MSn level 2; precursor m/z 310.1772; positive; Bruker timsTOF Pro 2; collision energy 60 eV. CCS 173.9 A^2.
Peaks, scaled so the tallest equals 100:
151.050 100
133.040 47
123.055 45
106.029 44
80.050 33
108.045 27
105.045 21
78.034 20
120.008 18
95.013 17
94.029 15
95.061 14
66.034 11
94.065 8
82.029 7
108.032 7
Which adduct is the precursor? [M+H]+
What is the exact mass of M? 309.1689
Elemental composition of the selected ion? C15H24N3O4+
List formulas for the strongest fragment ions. 151.050 C7H7N2O2+, 133.040 C7H5N2O+, 123.055 C6H7N2O+, 106.029 C6H4NO+, 80.050 C5H6N+
Which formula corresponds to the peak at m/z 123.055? C6H7N2O+
Neutral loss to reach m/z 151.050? C8H17NO2
Empirical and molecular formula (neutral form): C15H23N3O4
DBE: 6
Functional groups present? amide; methoxy; morpholine
Assigned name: 5-[6-(methoxymethyl)-2,2-dimethylmorpholine-4-carbonyl]-1-methyl-1H-pyrrole-3-carboxamide
Canonical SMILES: COCC1CN(C(=O)c2cc(C(N)=O)cn2C)CC(C)(C)O1
